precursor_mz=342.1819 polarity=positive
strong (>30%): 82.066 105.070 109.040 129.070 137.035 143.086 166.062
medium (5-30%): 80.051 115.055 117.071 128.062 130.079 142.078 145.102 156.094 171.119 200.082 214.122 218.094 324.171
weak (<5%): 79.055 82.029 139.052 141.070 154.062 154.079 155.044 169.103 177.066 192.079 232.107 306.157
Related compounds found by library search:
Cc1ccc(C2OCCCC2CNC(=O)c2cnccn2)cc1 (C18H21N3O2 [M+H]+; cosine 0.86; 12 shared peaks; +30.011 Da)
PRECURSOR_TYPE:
[M+H]+
Elemental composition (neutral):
C19H23N3O3
Deduce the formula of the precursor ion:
C19H24N3O3+
Fragment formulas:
166.062 C7H8N3O2+, 156.094 C12H12+, 143.086 C11H11+, 137.035 C6H5N2O2+, 129.070 C10H9+, 109.040 C5H5N2O+, 105.070 C8H9+, 82.066 C5H8N+
Assigned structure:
COc1cc(C(=O)N2CCC(Cc3ccccc3CO)CC2)ncn1
Instrument:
Bruker timsTOF Pro 2
Energy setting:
40 eV
CCS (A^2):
177.0
